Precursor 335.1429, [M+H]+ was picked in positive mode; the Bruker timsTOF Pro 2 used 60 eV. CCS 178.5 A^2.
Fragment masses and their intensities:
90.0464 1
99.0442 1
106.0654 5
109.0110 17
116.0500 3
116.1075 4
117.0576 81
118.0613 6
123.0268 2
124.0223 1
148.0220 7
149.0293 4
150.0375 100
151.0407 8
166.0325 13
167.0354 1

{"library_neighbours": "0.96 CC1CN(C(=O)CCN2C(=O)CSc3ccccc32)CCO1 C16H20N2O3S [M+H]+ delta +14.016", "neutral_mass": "334.1351", "candidate_formulas": "C13H25ClF2O5 (-0.7 ppm), C11H21F3N2O6 (+1.4 ppm), C17H22N2O3S (+1.5 ppm), C15H21F3N2OS (+8.8 ppm); 61 CHNOPSFCl formulas within 10 ppm", "formula": "C17H22N2O3S", "precursor_ion": "C17H23N2O3S+", "fragments": "166.0325 C8H8NOS+; 150.0375 C8H8NS+; 148.0220 C8H6NS+; 117.0576 C8H7N+; 109.0110 C6H5S+", "smiles": "CCC1CN(C(=O)CCN2C(=O)CSc3ccccc32)CCO1"}
